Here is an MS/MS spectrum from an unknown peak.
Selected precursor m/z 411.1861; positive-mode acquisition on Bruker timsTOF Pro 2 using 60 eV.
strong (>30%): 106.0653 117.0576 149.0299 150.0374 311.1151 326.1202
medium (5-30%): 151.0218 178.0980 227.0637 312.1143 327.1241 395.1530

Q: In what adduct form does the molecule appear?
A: [M+H]+
Q: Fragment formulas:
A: 395.1530 C21H23N4O2S+, 227.0637 C13H11N2S+
Q: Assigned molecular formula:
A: C22H26N4O2S
Q: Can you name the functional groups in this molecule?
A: amide, benzene ring, thiazole
Q: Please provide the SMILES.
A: CCc1n[nH]c(=O)c(-c2nc(-c3ccc(NC(=O)C(C)(C)C)cc3)cs2)c1CC
